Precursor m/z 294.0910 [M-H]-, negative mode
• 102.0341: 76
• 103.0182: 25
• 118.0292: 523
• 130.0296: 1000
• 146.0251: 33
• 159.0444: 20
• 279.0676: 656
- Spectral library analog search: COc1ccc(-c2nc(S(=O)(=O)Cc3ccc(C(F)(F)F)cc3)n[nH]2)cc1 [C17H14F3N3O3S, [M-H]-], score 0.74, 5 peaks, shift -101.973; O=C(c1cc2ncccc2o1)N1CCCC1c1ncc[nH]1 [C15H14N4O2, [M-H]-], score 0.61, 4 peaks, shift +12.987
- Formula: C13H17N3O3S
- Notes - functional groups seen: sulfone, methoxy, benzene ring
- Structure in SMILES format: COc1ccc(-c2nc(S(=O)(=O)CC(C)C)n[nH]2)cc1
- Structure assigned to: 5-(4-methoxyphenyl)-3-(2-methylpropanesulfonyl)-1H-1,2,4-triazole
- Instrument: Bruker timsTOF Pro 2
- Which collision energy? 40 eV
- Collision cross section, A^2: 182.4
